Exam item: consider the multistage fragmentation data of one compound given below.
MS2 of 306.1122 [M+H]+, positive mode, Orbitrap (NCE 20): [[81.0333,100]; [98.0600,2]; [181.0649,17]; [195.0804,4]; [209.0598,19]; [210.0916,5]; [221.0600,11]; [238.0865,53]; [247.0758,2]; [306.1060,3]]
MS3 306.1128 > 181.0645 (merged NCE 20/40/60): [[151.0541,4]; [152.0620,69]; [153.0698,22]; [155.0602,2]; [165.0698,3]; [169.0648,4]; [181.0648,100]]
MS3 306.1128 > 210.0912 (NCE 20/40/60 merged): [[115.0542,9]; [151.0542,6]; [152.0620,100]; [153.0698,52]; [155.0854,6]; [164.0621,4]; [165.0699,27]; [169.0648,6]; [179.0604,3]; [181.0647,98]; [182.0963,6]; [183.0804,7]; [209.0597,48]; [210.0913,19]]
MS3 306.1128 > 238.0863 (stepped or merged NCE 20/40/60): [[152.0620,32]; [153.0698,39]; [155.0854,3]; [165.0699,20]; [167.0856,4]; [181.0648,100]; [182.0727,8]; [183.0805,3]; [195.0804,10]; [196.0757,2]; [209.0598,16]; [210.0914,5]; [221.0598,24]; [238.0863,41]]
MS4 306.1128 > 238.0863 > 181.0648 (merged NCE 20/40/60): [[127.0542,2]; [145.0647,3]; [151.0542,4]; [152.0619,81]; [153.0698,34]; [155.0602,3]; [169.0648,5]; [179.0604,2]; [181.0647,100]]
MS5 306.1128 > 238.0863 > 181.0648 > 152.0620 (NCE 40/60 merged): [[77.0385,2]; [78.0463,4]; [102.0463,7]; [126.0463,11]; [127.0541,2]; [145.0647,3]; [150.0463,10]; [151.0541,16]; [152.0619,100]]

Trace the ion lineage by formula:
C19H16NO3+ -(C6H7NO2)-> C13H9O+
C19H16NO3+ -(C5H4O2)-> C14H12NO+
C19H16NO3+ -(C4H4O)-> C15H12NO2+ -(C2H3NO)-> C13H9O+ -(CHO)-> C12H8+
Give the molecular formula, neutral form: C19H15NO3. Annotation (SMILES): O=C(Cc1coc2ccc3ccccc3c12)NCc1ccco1.
